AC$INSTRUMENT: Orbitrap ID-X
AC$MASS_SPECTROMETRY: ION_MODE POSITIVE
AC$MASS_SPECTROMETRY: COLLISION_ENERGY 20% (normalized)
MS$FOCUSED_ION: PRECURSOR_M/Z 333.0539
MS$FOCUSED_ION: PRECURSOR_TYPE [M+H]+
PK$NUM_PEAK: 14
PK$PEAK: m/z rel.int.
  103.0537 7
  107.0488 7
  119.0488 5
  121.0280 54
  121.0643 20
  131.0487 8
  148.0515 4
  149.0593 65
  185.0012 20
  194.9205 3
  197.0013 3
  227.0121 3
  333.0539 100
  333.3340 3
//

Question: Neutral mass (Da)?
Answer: 332.0467
Question: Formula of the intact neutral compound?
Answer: C15H12N2O5S
Question: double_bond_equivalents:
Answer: 11
Question: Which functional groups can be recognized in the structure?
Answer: benzene ring, thiophene, pyrimidine
Question: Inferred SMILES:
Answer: O=c1c2sccc2n(CC2COc3ccccc3O2)c(=O)n1O
